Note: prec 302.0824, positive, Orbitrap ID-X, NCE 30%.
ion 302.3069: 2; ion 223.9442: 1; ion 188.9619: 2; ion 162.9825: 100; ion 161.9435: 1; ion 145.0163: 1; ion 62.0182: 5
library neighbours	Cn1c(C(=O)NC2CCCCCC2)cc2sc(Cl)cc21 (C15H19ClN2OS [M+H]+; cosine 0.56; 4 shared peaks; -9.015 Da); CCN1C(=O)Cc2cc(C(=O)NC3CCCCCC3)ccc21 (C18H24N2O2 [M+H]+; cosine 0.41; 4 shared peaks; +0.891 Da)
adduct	[M+H]+
formula	C13H17Cl2N3O
precursor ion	C13H18Cl2N3O+
fragments	162.9825 C5H5Cl2N2+
name	N-cycloheptyl-N'-(2,6-dichloro-4-pyridinyl)urea
smiles	O=C(Nc1cc(Cl)nc(Cl)c1)NC1CCCCCC1
